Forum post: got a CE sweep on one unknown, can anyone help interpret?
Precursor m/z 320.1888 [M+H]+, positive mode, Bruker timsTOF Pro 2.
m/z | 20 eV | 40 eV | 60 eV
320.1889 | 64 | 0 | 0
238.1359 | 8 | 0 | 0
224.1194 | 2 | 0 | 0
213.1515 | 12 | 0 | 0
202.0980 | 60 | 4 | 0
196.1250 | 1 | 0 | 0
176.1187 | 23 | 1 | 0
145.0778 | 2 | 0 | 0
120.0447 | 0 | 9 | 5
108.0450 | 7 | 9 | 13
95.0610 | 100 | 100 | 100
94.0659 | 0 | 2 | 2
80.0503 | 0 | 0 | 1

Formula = C16H22FN5O
Smiles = Cc1[nH]ccc1C(=O)NCC1CC(F)CN1Cc1cnn(C)c1
